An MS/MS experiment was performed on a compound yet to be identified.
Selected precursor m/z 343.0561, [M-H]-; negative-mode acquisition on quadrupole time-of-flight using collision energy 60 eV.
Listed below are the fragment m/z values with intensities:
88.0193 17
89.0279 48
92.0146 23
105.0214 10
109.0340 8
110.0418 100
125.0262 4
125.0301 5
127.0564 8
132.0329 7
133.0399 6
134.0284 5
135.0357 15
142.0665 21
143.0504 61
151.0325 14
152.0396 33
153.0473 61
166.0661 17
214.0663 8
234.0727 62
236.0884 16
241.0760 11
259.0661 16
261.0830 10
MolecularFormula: C17H13FN2O3S. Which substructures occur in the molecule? amide, aniline nitrogen, sulfonamide, benzene ring, aryl fluoride. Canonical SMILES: c1(C(N)=O)ccc(NS(=O)(=O)c2cccc3ccccc23)cc1F. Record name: 2-fluoro-4-(naphthalene-1-sulfonamido)benzamide.
